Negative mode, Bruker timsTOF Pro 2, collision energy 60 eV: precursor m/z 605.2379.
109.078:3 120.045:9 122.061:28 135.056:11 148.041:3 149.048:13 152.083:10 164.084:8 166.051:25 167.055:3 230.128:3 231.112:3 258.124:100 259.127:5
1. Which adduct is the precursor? [2M-H]-
2. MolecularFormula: C15H17N3O4
3. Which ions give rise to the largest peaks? 258.124 C14H16N3O2-, 166.051 C8H8NO3-, 122.061 C7H8NO-
4. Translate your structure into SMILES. CCn1cc(CC(=O)N2CCc3occc3C2C(=O)O)cn1
